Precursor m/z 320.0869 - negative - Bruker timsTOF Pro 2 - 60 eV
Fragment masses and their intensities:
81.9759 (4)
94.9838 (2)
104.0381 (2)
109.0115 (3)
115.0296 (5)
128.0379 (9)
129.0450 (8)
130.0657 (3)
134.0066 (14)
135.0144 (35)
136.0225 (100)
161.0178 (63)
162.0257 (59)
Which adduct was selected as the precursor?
[M-H]-
Formula:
C18H15N3OS
Annotation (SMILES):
N#Cc1c(NC(=O)Cc2c[nH]c3ccccc23)sc2c1CCC2
What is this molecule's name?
N-{3-cyano-4H,5H,6H-cyclopenta[b]thiophen-2-yl}-2-(1H-indol-3-yl)acetamide
